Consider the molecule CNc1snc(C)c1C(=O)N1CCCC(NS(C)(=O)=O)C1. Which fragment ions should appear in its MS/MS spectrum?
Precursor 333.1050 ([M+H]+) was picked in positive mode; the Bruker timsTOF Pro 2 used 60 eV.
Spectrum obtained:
**Big peaks [over 30%]** 74.007; 82.029; 84.081; 86.007; 114.001; 128.017; 155.028
**Mid-size peaks [5 to 30%]** 84.975; 100.022; 127.087
**Small peaks [up to 5%]** 126.001; 127.033
Collision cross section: 166.2
